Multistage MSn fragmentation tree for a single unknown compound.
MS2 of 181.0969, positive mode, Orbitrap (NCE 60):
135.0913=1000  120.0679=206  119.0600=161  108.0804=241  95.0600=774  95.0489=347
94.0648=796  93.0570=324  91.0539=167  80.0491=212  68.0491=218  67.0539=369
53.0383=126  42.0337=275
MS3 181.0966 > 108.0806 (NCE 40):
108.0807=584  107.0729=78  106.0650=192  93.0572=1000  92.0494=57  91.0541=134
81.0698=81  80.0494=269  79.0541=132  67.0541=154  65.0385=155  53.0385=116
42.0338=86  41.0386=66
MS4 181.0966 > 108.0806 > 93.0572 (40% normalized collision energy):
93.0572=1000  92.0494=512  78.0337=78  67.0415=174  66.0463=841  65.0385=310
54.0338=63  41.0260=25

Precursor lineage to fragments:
C9H13N2O2+ -(C2H3NO2)-> C7H10N+ -(CH3)-> C6H7N+
Question: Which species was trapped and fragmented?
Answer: [M+H]+
Question: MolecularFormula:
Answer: C9H12N2O2
Question: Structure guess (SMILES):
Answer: Cn1ncc2c1CC(C(=O)O)CC2
